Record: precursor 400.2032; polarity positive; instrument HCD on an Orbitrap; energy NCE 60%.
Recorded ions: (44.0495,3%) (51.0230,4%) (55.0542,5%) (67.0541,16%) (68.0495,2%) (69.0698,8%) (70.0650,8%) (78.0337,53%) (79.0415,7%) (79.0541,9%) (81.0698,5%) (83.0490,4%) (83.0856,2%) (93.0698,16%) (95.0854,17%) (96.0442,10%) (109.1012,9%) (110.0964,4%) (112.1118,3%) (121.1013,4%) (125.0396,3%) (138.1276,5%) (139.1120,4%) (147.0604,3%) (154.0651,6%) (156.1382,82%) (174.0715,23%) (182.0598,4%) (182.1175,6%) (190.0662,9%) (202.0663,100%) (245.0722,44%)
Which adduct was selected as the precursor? [M+H]+. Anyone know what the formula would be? C22H26FN3O3. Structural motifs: urea; benzene ring; pyridine; pyrrolidine; aryl fluoride. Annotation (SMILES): O=C(NCc1ccc(Oc2cccnc2)c(F)c1)N1CCC(C2CCOCC2)C1.
